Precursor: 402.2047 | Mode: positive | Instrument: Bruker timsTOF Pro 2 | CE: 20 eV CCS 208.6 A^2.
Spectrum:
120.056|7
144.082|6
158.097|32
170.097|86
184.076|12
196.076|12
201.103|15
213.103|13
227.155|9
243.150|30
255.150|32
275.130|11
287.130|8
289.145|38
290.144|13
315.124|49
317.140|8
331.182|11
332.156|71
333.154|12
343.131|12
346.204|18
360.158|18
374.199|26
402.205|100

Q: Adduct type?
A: [M+H]+
Q: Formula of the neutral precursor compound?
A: C22H23N7O
Q: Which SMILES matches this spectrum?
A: Cc1c(C(=O)NC(C)C)nnn1-c1cccc2c1CCN(c1ccc(C#N)cn1)C2
